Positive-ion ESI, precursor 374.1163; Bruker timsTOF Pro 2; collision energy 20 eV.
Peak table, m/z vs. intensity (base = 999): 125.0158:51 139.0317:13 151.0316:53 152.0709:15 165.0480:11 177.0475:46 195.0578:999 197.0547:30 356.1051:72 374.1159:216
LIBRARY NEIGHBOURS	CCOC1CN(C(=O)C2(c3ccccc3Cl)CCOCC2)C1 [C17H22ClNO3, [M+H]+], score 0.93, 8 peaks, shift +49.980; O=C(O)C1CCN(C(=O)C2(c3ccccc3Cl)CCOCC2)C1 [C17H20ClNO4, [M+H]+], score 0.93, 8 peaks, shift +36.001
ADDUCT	[M+H]+
FORMULA	C20H20ClNO4
NEUTRAL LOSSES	H2O (water) to 356.1051
DIAGNOSTIC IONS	125.0158 = chlorobenzyl
SMILES	c1cccc(C2(C(=O)NCc3cccc(C(=O)O)c3)CCOCC2)c1Cl
